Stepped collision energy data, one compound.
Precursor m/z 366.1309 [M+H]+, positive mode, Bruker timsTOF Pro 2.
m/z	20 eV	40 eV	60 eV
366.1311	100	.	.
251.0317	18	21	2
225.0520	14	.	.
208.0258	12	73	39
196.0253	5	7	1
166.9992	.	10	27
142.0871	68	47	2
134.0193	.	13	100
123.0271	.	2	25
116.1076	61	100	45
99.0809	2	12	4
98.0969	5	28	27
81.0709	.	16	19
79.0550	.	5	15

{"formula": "C17H23N3O2S2", "smiles": "Cc1nc(-c2ccc(CCNC(=O)N3CCC(CO)CC3)s2)cs1"}
